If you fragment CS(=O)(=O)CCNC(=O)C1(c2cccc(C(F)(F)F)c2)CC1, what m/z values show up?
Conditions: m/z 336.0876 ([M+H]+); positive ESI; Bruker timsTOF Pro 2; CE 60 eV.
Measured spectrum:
165.052;100
145.045;57 <C10H6F+>
116.062;51 <C9H8+>
164.044;44
115.055;33 <C9H7+>
183.042;9 <C10H6F3+>
159.042;7 <C8H6F3+>
185.057;7 <C10H8F3+>
125.039;5 <C10H5+>
163.036;4
133.045;3
134.053;2
Collision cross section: 170.6
